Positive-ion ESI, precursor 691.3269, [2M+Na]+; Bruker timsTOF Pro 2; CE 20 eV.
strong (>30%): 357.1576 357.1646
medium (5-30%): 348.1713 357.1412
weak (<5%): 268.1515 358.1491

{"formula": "C18H23FN2O3"}
